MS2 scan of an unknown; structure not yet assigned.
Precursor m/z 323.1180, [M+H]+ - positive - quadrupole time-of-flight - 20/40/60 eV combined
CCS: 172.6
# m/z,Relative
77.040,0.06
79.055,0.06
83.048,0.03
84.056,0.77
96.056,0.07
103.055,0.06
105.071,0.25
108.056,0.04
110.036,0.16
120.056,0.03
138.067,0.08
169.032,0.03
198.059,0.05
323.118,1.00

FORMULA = C14H18N4O3S
SMILES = CCc1ccccc1S(=O)(=O)NCCC(=O)Nc1ncc[nH]1
NAME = 3-(2-ethylbenzenesulfonamido)-N-(1H-imidazol-2-yl)propanamide
